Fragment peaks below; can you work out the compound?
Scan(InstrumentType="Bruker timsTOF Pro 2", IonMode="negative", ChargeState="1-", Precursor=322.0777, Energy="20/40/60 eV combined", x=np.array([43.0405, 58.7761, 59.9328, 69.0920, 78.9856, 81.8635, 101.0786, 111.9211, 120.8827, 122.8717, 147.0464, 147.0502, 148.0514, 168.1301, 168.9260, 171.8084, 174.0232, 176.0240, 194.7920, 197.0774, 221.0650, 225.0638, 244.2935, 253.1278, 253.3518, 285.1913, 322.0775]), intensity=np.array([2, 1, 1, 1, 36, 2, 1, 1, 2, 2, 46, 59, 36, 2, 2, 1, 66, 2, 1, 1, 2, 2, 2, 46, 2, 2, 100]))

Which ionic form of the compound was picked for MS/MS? [M-H]-
Formula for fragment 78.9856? CH3O2S-
From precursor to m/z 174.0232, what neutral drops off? C6H12O2S
Proposed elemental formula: C12H21NO5S2
Give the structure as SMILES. CS(=O)(=O)C1(C(=O)NC2CCCS(=O)(=O)C2)CCCC1
